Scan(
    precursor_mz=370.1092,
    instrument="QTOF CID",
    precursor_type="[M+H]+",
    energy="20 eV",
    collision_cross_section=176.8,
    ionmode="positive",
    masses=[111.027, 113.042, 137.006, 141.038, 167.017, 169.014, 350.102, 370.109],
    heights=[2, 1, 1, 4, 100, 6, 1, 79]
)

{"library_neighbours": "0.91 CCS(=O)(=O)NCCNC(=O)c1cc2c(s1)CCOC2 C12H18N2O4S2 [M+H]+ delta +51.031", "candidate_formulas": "C18H18F3NO2S (+2.4 ppm), C13H19ClF3N5S (+4.7 ppm), C15H16F5NO4 (+5.3 ppm); 118 CHNOPSFCl formulas within 10 ppm", "formula": "C18H18F3NO2S", "rdbe": "9", "smiles": "O1CCc2sc(C(=O)NC(CCc3ccccc3)C(F)(F)F)cc2C1"}
